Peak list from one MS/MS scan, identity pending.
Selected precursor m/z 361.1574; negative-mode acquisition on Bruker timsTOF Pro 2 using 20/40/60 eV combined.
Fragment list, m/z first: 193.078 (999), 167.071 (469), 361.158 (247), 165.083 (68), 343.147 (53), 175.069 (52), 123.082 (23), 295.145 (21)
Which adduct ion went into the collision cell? [M-H]-
What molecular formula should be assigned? C19H23FN2O4
What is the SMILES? O=C(CC1(C(=O)O)CCCCC1)Nc1cc(N2CCCC2=O)ccc1F
